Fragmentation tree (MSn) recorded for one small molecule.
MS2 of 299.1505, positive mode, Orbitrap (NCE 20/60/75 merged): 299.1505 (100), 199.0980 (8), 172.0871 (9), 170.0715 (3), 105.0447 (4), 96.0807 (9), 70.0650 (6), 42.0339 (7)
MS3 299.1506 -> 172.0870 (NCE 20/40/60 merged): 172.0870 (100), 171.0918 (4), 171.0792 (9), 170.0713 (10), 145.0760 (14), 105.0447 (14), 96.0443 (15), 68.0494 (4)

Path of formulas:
C16H19N4O2+ -(C6H9NO2)-> C10H10N3+
Precursor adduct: [M+H]+. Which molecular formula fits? C16H18N4O2. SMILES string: Cc1cc(N2CC3COCC(C2)O3)nc(-c2cccnc2)n1. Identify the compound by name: 7-[6-methyl-2-(pyridin-3-yl)pyrimidin-4-yl]-3,9-dioxa-7-azabicyclo[3.3.1]nonane.
